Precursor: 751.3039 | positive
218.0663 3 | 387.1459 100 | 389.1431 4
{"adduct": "[2M+Na]+", "formula": "C17H24N4O3S", "fragments": "387.1459 C17H24N4NaO3S+", "instrument": "Bruker timsTOF Pro 2", "collision_energy": "40 eV", "ccs": "277.7"}
